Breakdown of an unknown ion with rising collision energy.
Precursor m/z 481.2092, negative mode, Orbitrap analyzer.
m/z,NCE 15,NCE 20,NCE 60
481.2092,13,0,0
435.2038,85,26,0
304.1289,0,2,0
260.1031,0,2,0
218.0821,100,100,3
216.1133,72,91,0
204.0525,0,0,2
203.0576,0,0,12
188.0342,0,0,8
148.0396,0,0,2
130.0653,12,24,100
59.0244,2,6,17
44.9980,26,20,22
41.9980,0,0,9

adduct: [M+HCOO]-
formula: C24H28N4O4
smiles: COc1ccc(N2CC(NC(=O)NCCn3c(C)cc4ccccc43)CC2=O)cc1OC
